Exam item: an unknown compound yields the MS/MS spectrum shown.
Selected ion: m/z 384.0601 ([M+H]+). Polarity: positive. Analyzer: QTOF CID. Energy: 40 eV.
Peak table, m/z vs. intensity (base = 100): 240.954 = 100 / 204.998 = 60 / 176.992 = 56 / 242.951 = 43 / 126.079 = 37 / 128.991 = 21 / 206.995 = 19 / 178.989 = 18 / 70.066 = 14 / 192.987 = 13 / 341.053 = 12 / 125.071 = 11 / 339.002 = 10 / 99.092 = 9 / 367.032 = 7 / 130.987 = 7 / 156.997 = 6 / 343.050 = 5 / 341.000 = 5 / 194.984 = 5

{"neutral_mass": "383.0518", "neutral_losses": "CHNO (isocyanic acid) to 341.053", "formula": "C13H16ClF2N3O4S", "groups": "sulfonamide; urea; benzene ring; aryl chloride", "smiles": "NC(=O)N1CCCN(S(=O)(=O)c2ccc(OC(F)F)c(Cl)c2)CC1"}
